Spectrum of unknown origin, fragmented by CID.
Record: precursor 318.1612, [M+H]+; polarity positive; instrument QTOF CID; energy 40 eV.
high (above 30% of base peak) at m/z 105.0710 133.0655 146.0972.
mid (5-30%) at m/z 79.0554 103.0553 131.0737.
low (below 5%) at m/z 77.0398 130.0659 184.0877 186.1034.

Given [M+H]+, one obtains M = 318.1612 - 1.0073 = 317.1539 Da.
Of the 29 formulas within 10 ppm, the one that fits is C20H19N3O (+3.5 ppm, RDBE 13).
Fragment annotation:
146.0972 C10H12N+, loss of C10H8N2O
133.0655 C9H9O+, loss of C11H11N3
131.0737 C9H9N+, loss of C11H11N2O
105.0710 C8H9+, loss of C12H11N3O
103.0553 C8H7+, loss of C12H13N3O
Give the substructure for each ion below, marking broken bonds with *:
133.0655 *C(=O)c1cccc(C)c1C
105.0710 *c1cccc(C)c1C
103.0553 *c1cccc(C)c1C
So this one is N,2,3-trimethyl-N-(6-phenylpyridazin-3-yl)benzamide, C20H19N3O, with SMILES Cc1cccc(C(=O)N(C)c2ccc(-c3ccccc3)nn2)c1C.
